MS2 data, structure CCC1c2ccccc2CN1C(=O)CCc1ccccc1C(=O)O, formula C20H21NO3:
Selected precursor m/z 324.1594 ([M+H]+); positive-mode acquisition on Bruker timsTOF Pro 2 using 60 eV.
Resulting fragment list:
77.0400	5	C6H5+
91.0553	100	C7H7+
103.0551	27	C8H7+
105.0711	4	C8H9+
115.0551	21	C9H7+
116.0627	32	C9H8+
117.0581	6	C8H7N+
128.0629	6	C10H8+
129.0706	20	C10H9+
131.0501	9	C9H7O+
131.0866	32	C10H11+
146.0971	6	C10H12N+
Collision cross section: 176.1
